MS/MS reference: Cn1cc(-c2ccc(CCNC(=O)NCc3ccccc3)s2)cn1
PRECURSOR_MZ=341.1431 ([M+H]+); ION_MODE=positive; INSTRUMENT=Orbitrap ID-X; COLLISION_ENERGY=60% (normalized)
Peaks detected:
#ProductMz  Abund %
191.064  100
179.064  5
176.040  5
164.053  10
158.084  10
150.037  11
149.029  8
131.073  7
123.026  5
117.057  6
91.054  23
42.034  4
